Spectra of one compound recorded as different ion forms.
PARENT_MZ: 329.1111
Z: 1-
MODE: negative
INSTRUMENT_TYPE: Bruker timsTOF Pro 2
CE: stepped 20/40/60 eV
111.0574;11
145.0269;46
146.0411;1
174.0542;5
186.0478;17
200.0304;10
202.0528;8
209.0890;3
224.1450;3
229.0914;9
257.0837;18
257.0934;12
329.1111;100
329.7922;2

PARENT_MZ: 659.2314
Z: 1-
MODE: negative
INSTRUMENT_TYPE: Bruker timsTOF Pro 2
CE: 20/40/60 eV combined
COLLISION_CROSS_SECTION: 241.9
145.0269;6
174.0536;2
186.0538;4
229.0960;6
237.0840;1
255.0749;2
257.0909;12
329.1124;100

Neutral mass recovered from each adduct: 330.1184 from 329.1111 as [M-H]-, 330.1193 from 659.2314 as [2M-H]-.
{"formula": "C15H17F3N2O3", "fragments": "from the [M-H]- precursor, 209.0890 C11H11F2N2-, 174.0542 C8H7F3N-, 145.0269 C7H4F3-", "name": "3-{4-[4-(trifluoromethyl)benzoyl]piperazin-1-yl}propanoic acid", "smiles": "OC(=O)CCN1CCN(C(=O)c2ccc(C(F)(F)F)cc2)CC1"}
